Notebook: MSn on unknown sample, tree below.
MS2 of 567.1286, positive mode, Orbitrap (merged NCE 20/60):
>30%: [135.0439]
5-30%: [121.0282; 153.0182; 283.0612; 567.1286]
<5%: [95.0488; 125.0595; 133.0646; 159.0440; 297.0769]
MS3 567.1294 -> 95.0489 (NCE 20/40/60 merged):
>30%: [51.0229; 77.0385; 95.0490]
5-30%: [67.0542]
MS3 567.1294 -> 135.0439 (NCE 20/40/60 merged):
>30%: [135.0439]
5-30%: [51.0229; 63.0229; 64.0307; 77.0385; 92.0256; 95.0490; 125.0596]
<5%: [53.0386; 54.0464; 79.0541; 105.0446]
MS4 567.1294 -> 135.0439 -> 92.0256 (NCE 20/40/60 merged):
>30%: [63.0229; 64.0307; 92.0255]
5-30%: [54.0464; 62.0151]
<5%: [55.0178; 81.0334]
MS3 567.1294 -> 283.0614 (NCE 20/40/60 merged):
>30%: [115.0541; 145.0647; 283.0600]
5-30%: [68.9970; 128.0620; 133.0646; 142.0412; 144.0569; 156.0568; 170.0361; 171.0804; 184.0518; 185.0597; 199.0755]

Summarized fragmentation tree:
C32H23O10+ -(C26H16O9)-> C6H7O+
C32H23O10+ -(C24H16O8)-> C8H7O2+ -(C2H3O)-> C6H4O+
C32H23O10+ -(C16H12O5)-> C16H11O5+
{"adduct": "[M+H]+", "formula": "C32H22O10", "np_class": "Shikimates and Phenylpropanoids; Flavonoids; Flavones", "smiles": "COc1ccc(-c2cc(=O)c3c(O)cc(O)c(-c4cc(-c5cc(=O)c6c(O)cc(O)cc6o5)ccc4OC)c3o2)cc1", "name": "Isoginkgetin", "main_genus": "Ginkgo"}
